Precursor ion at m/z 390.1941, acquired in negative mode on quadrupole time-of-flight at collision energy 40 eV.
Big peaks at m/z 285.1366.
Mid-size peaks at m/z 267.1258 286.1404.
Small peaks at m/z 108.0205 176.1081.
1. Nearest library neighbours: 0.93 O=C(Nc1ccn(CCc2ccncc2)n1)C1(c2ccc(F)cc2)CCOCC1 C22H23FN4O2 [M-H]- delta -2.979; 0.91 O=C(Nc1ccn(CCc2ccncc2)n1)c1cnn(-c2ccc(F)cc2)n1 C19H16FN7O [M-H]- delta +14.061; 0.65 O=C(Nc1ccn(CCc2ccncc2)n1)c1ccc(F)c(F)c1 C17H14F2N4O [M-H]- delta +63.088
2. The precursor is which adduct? [M-H]-
3. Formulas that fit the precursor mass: C22H25N5O2 (+1.4 ppm), C17H33F4NS2 (+5.9 ppm), C16H30ClN5O4 (+7.0 ppm); 64 CHNOPSFCl formulas within 10 ppm
4. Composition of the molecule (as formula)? C22H25N5O2
5. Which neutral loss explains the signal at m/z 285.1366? C7H7N
6. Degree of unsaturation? 13
7. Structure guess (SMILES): CC1(C)CCc2[nH]c(=O)c(C(=O)Nc3ccn(CCc4ccncc4)n3)cc2C1
8. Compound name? 6,6-dimethyl-2-oxo-N-{1-[2-(pyridin-4-yl)ethyl]-1H-pyrazol-3-yl}-1,2,5,6,7,8-hexahydroquinoline-3-carboxamide
